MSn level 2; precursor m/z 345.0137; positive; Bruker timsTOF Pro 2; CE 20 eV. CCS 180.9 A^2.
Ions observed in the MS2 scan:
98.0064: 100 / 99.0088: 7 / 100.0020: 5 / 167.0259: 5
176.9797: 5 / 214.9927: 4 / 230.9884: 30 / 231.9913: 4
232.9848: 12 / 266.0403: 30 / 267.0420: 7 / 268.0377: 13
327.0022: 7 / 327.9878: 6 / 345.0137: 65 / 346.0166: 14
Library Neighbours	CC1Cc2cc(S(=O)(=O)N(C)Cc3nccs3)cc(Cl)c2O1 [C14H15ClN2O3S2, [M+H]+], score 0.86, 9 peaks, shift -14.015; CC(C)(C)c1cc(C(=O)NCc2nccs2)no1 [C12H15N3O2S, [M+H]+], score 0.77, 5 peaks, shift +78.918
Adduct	[M+H]+
Formula	C13H13ClN2O3S2
Precursor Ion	C13H14ClN2O3S2+
Fragments	327.9878 C13H11ClNO3S2+, 327.0022 C13H12ClN2O2S2+, 230.9884 C9H8ClO3S+, 214.9927 C9H8ClO2S+, 167.0259 C9H8ClO+, 98.0064 C4H4NS+
Groups	sulfonamide, benzene ring, thiazole, aryl chloride
Smiles	CC1Cc2cc(S(=O)(=O)NCc3cscn3)cc(Cl)c2O1
Name	7-chloro-2-methyl-N-[(1,3-thiazol-4-yl)methyl]-2,3-dihydro-1-benzofuran-5-sulfonamide
